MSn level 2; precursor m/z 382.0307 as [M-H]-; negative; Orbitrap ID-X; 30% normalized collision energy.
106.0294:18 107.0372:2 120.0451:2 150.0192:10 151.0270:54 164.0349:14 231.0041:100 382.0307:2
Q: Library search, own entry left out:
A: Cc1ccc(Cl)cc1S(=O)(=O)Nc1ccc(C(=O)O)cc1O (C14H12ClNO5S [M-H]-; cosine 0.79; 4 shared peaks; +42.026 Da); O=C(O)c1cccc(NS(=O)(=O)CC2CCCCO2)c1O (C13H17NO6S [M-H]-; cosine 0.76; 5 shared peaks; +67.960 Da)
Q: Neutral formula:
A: C15H8F7NO3
Q: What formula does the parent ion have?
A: C15H7F7NO3-
Q: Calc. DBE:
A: 9
Q: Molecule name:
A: Nelonemdaz
Q: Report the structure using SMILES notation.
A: O=C(O)c1cc(NCc2c(F)c(F)c(C(F)(F)F)c(F)c2F)ccc1O
